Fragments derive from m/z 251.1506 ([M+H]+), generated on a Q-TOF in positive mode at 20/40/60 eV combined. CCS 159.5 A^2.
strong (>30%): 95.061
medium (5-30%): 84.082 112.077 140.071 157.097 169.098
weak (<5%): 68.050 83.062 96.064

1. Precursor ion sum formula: C12H19N4O2+
2. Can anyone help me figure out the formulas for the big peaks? 169.098 C8H13N2O2+; 95.061 C5H7N2+; 84.082 C5H10N+
3. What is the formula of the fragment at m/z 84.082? C5H10N+
4. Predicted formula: C12H18N4O2
5. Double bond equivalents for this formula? 6
6. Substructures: amide; lactam; pyrazole
7. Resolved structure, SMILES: Cc1n[nH]cc1CNC(=O)C1(C)CCCNC1=O
